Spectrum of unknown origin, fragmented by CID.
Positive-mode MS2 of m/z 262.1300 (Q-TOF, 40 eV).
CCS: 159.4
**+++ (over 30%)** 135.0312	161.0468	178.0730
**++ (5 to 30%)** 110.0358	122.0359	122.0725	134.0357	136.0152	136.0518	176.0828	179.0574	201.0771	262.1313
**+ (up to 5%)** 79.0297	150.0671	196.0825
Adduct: [M+H]+
Formula: C12H15N5O2
Smiles: C1CCC2OCCN(c3nc(=O)c4cn[nH]c4[nH]3)C12
